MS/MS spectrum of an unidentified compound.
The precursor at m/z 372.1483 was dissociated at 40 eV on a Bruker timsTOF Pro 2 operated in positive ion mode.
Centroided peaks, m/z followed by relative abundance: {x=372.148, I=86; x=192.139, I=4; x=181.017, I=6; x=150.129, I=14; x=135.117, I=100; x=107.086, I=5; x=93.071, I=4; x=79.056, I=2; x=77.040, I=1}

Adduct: [M+H]+
Neutral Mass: 371.1401
Precursor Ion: C20H23ClN3O2+
Fragments: 192.139 C12H18NO+; 181.017 C8H6ClN2O+; 150.129 C10H16N+; 135.117 C10H15+; 107.086 C8H11+; 93.071 C7H9+
Formula: C20H22ClN3O2
Rdbe: 11
Groups: amide, benzene ring, pyrimidine, aryl chloride
Smiles: O=C(Cn1cnc2ccc(Cl)cc2c1=O)NC12CC3CC(CC(C3)C1)C2
